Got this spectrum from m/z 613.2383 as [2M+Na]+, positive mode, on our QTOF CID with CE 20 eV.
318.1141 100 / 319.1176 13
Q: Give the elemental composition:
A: C15H21NO3S
Q: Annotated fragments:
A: 318.1141 C15H21NNaO3S+
